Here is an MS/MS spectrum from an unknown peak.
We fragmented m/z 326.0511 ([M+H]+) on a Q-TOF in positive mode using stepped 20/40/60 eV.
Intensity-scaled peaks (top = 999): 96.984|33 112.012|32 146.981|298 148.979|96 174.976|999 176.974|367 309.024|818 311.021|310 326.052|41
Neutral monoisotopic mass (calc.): 325.0430. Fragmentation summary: 309.024 C14H8ClF2N2O2+; 174.976 C7H2ClF2O+; 146.981 C6H2ClF2+; 112.012 C6H2F2+. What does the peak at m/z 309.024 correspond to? C14H8ClF2N2O2+. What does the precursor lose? H3N (ammonia) to 309.024. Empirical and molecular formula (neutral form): C14H10ClF2N3O2. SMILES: c1(F)cc(Cl)c(C(=O)Nc2cccc(NC(N)=O)c2)cc1F. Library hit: N-[3-(carbamoylamino)phenyl]-2-chloro-4,5-difluorobenzamide.
